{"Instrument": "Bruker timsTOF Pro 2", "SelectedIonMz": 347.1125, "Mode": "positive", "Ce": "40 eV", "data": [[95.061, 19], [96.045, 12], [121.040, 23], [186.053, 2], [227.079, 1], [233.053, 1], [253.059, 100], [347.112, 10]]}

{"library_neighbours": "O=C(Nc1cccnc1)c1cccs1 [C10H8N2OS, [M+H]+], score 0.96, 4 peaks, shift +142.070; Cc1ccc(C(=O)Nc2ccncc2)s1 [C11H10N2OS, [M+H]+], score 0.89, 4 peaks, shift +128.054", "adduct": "[M+H]+", "candidate_formulas": "C14H14F4N4O2 (-0.2 ppm), C12H19N4O6P (+2.9 ppm), C17H13F3N4O (+3.1 ppm), C16H17F3O5 (+7.0 ppm), C10H19FN2O10 (+8.2 ppm); 91 CHNOPSFCl formulas within 10 ppm", "formula": "C17H13F3N4O", "fragments": "253.059 C12H8F3N2O+, 121.040 C6H5N2O+, 95.061 C5H7N2+", "smiles": "n1cccc(NC(=O)c2cnn(-c3cccc(C(F)(F)F)c3)c2C)c1"}
